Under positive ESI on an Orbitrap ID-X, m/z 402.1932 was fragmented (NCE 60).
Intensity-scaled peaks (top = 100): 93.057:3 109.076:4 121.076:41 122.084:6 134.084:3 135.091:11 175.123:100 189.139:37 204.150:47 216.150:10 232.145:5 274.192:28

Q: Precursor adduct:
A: [M+H]+
Q: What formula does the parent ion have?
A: C22H29ClN3O2+
Q: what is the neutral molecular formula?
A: C22H28ClN3O2
Q: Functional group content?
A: amide; benzene ring; pyridine; piperidine; aryl chloride
Q: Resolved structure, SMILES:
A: Cc1cc(N2CCC(CNC(=O)C(C)(C)Oc3ccc(Cl)cc3)CC2)ccn1
